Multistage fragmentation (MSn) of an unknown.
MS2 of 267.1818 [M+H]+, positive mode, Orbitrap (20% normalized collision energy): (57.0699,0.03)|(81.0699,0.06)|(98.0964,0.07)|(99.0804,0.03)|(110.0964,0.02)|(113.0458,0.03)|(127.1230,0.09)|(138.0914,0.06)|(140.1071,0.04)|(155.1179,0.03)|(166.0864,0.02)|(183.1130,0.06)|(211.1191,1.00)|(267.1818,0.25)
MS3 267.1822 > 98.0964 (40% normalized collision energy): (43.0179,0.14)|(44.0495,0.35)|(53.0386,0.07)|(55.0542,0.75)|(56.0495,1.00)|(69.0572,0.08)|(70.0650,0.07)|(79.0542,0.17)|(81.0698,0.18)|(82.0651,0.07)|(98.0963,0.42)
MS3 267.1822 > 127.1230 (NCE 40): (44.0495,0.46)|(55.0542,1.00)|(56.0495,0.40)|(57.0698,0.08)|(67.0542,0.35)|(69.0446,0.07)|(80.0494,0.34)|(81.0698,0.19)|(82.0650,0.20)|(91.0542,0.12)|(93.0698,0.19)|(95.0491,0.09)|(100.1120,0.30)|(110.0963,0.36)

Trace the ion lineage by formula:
C13H23N4O2+ -(C7H11N3O2)-> C6H12N+
Formula	C13H22N4O2
Smiles	CC(C)(C)n1cc(C(=O)NCC2CCCCO2)nn1
